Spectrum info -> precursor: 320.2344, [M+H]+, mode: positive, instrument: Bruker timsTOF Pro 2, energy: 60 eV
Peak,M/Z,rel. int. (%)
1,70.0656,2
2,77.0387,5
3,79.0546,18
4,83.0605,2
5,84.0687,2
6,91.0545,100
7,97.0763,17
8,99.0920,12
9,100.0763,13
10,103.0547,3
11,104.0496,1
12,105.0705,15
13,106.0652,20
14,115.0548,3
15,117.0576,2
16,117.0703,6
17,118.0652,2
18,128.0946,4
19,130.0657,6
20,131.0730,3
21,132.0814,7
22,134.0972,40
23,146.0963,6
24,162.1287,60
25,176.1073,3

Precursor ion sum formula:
C18H30N3O2+
Identify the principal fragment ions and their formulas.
162.1287 C11H16N+, 134.0972 C9H12N+, 91.0545 C7H7+
What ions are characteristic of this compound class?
91.0545 = benzyl/tropylium
Top-ranked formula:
C18H29N3O2
Unsaturation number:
6
Functional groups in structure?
amide; alcohol; tertiary amine; benzene ring; piperazine
Identify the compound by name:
N,N-diethyl-2-[4-(2-hydroxyethyl)piperazin-1-yl]-2-phenylacetamide
Q: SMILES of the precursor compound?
CCN(CC)C(=O)C(c1ccccc1)N1CCN(CCO)CC1
